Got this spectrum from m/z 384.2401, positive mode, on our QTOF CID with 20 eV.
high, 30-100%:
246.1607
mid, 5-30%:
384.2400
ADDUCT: [M+H]+
CANDIDATE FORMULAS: C21H29N5O2 (+1.8 ppm), C13H33N7O4S (+3.5 ppm), C26H29N3 (-8.7 ppm); 35 CHNOPSFCl formulas within 10 ppm
FORMULA: C21H29N5O2
PRECURSOR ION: C21H30N5O2+
SMILES: c1(CN2CC3CCCC3(c3nc(CC4CC4)no3)C2)nc(C2CCCC2)no1
